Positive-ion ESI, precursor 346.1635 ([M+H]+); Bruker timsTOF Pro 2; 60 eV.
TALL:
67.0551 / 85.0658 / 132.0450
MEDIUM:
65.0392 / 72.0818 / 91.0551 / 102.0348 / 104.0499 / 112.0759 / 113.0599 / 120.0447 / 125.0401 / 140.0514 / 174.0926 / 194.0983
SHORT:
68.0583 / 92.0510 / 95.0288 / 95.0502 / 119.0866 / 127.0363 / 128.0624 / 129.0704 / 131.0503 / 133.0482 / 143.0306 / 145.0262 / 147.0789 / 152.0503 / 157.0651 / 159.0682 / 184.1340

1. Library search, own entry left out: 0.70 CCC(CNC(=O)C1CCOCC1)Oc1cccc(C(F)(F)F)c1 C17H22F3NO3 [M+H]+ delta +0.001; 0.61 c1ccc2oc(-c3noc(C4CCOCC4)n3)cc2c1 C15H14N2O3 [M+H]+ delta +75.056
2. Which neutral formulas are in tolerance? C17H22F3NO3 (+3.0 ppm), C15H19N7O3 (+3.7 ppm), C10H25FN5O5P (-4.4 ppm), C12H21ClFN9 (-8.8 ppm), C17H28ClNO2S (+9.5 ppm); 51 CHNOPSFCl formulas within 10 ppm
3. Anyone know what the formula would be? C17H22F3NO3
4. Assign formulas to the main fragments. 113.0599 C6H9O2+, 112.0759 C6H10NO+, 85.0658 C5H9O+, 72.0818 C4H10N+, 67.0551 C5H7+
5. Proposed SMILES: CCC(CNC(=O)C1CCOCC1)Oc1ccccc1C(F)(F)F
